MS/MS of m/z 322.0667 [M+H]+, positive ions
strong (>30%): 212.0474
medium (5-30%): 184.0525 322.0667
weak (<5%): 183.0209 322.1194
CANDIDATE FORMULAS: C8H18Cl2FN5OS (+0.3 ppm), C16H16ClNO2S (+1.2 ppm), C10H11F3N5O2P (-2.6 ppm), C7H17Cl2N5O5 (-3.9 ppm), C12H14F3N3S2 (+4.0 ppm); 33 CHNOPSFCl formulas within 5 ppm
FORMULA: C16H16ClNO2S
FRAGMENTS: 212.0474 C10H11ClNO2+, 184.0525 C9H11ClNO+
SMILES: COC(=O)C(c1ccccc1Cl)N1CCc2ccsc2C1
INSTRUMENT: Orbitrap ID-X
COLLISION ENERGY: NCE 20
